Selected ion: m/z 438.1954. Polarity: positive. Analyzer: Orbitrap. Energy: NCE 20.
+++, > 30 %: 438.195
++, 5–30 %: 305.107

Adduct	[M+H]+
Formula	C23H27N5O2S
Smiles	Cc1cccc(N2CCN(c3ncc(S(=O)(=O)c4ccc(C)c(C)c4)c(N)n3)CC2)c1
